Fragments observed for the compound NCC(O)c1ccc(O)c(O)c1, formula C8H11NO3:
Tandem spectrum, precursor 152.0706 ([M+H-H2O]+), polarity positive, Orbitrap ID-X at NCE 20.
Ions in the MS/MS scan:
Large [> 30 %]: m/z 107.049 [C7H7O+] / 135.044 [C8H7O2+] / 152.070 [C8H10NO2+]
Medium [5–30 %]: m/z 44.049 [C2H6N+] / 106.065 [C7H8N+] / 109.028 [C6H5O2+] / 134.060 [C8H8NO+]
Small [≤ 5 %]: m/z 79.054 [C6H7+]
